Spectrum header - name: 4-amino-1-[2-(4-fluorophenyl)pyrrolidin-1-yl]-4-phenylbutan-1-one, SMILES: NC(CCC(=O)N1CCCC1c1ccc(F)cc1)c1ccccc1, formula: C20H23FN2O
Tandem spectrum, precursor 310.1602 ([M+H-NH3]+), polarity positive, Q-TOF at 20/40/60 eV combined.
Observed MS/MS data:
{91.0543, 21}
{109.0451, 69}
{115.0545, 17}
{117.0701, 38}
{129.0702, 9}
{134.0530, 11}
{147.0604, 7}
{149.0765, 66}
{162.0921, 8}
{166.1029, 13}
{174.0916, 15}
{310.1608, 100}
